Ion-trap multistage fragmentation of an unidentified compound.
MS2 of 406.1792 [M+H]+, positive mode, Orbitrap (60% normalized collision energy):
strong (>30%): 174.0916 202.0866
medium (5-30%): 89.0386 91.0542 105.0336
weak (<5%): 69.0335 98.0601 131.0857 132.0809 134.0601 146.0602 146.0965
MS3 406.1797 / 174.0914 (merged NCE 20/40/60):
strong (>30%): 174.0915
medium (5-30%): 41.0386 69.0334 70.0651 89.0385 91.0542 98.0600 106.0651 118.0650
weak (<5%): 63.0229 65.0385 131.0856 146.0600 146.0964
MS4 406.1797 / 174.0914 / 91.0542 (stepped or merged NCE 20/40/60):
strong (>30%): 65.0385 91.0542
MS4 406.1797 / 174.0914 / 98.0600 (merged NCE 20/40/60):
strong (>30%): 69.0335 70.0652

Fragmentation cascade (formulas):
C20H28N3O4S+, minus C9H16N2O3S gives C11H12NO+, minus C4H5NO gives C7H7+
C20H28N3O4S+, minus C9H16N2O3S gives C11H12NO+, minus C6H4 gives C5H8NO+
FORMULA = C20H27N3O4S
SMILES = O=C1CCCN1Cc1ccc(C(=O)N2CCCC(N3CCCS3(=O)=O)C2)cc1
